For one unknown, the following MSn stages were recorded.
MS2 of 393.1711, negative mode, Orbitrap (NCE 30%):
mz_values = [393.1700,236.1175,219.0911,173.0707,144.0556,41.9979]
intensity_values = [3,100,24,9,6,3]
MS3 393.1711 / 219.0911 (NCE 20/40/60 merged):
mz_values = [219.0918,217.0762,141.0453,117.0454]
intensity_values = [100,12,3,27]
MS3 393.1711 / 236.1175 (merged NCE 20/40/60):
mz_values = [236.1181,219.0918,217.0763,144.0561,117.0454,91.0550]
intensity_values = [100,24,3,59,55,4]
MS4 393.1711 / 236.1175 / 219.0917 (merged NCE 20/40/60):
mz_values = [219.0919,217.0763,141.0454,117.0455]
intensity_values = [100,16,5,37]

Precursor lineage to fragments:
C25H21N4O-, minus C10H10N2O gives C15H11N2-
C25H21N4O-, minus C10H7NO gives C15H14N3-, minus H3N gives C15H11N2-
Adduct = [M-H]-
Formula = C25H22N4O
Smiles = c12ccccc1nc(C(Cc1ccccc1)NC(=O)Cn1ccc3ccccc31)[nH]2
